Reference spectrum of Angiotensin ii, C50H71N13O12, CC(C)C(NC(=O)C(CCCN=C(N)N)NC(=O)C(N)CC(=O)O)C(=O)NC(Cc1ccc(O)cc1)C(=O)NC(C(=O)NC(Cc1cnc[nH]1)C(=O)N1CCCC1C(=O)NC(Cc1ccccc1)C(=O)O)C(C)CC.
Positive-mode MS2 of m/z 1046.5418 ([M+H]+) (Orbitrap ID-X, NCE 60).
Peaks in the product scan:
70.0647[100][C4H8N+] 83.0601[22][C4H7N2+] 88.0389[24][C3H6NO2+] 95.0599[21]
110.0708[75][C5H8N3+] 112.0865[20] 115.0862[21] 136.0753[42][C8H10NO+]
255.1083[64][C10H15N4O4+]
